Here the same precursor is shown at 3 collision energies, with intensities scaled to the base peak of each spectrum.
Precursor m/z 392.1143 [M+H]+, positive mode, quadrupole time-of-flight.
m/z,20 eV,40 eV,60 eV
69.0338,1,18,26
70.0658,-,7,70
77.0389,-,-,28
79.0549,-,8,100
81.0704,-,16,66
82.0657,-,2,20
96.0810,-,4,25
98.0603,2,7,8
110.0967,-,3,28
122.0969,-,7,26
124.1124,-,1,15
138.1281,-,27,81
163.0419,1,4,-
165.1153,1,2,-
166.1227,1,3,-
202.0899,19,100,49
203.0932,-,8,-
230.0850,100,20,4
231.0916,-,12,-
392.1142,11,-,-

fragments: 231.0916 C10H17NO3S+; 230.0850 C10H16NO3S+; 202.0899 C9H16NO2S+; 138.1281 C9H16N+; 124.1124 C8H14N+; 122.0969 C8H12N+; 110.0967 C7H12N+; 96.0810 C6H10N+
formula: C17H20F3NO4S
smiles: CC(C)(Oc1ccc(C(F)(F)F)cc1)C(=O)N1CC(C2CS(=O)(=O)C2)C1
